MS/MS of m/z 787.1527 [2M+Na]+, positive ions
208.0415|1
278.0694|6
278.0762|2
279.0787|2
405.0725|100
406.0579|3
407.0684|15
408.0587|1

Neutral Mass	382.0821
Formula	C17H19FN2O3S2
Instrument	Bruker timsTOF Pro 2
Collision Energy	60 eV
Ccs	261.9
